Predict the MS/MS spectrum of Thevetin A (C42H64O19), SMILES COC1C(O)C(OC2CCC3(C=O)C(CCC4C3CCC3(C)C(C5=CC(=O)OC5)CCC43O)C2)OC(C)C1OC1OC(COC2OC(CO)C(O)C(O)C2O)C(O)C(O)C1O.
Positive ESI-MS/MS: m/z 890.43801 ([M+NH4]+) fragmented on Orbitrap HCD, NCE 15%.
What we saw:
strong (>30%): 371.22214 [C23H31O4+] 389.23303 [C23H33O5+]
medium (5-30%): 85.02813 [C4H5O2+] 129.05429 [C6H9O3+] 273.09726 323.13379 353.21170 [C23H29O3+] 549.30524 [C30H45O9+]
